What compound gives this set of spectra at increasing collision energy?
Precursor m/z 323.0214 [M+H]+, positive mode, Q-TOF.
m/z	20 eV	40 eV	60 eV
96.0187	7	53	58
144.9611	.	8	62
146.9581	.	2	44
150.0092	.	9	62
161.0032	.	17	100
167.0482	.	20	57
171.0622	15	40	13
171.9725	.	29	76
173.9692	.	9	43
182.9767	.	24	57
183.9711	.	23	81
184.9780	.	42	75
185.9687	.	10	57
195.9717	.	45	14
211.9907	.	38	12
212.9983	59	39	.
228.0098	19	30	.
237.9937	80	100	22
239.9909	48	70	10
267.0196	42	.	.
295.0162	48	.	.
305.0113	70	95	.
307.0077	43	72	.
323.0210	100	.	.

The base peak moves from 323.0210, C12H9Cl2N6O+, at the lowest energy to 161.0032, C9H4ClN+, at the highest.
Which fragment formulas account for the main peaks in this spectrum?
305.0113 C12H7Cl2N6+; 237.9937 C10H6Cl2N3+; 228.0098 C9H8Cl2N3+; 212.9983 C9H7Cl2N2+; 195.9717 C9H4Cl2N+; 161.0032 C9H4ClN+; 144.9611 C6H3Cl2+; 96.0187 C3H2N3O+
Neutral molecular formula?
C12H8Cl2N6O
Output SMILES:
c1(-c2cc(Cl)cc(Cl)c2)cc(NC(=O)c2c[nH]nn2)n[nH]1
